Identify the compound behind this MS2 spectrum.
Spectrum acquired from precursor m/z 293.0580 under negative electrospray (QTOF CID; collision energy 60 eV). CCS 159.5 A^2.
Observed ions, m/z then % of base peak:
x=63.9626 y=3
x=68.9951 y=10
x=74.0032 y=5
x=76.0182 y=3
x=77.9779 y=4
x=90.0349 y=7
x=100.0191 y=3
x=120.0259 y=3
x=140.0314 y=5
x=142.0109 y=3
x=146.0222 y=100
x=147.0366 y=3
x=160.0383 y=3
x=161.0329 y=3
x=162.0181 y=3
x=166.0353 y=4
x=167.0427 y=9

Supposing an [M-H]- ion, M works out to 293.0580 + 1.0073 = 294.0653 Da.
At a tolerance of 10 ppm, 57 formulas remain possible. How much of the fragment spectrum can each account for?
C9H7F5N6 +0.1 ppm, 92%
C11H13F3N2O2S +1.0 ppm, 100%
C9H10N8O2S +1.8 ppm, 94%
C8H15ClN6O2S -4.4 ppm, 92%
C8H14N4O6S +6.4 ppm, 92%
m/z 68.9951 fits CF3- from C11H13F3N2O2S but has no sub-formula in C9H10N8O2S.
Chosen: C11H13F3N2O2S. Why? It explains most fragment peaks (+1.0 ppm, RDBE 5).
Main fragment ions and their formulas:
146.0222 C6H3F3N-, loss of C5H9NO2S
77.9779 CH2O2S-, loss of C10H10F3N2
76.0182 C5H2N-, loss of C6H10F3NO2S
74.0032 C5N-, loss of C6H12F3NO2S
68.9951 CF3-, loss of C10H12N2O2S
Explained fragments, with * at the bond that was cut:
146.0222 *c1ccc(C(F)(F)F)nc1
76.0182 *c1ccc(*)nc1
74.0032 *c1ccc(*)nc1
68.9951 *C(F)(F)F
Best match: CC1CC(NS(=O)(=O)c2ccc(C(F)(F)F)nc2)C1 [C11H13F3N2O2S]
